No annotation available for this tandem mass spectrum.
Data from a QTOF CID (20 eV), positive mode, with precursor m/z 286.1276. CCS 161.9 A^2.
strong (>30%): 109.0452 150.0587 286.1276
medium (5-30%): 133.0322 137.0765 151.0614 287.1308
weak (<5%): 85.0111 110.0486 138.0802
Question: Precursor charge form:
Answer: [M+H]+
Question: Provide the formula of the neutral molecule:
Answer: C14H20FNO2S
Question: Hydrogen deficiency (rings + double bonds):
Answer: 5
Question: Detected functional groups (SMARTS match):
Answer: sulfone, secondary amine, benzene ring, aryl fluoride
Question: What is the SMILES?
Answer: CC(Cc1ccccc1F)NCC1CCCS1(=O)=O
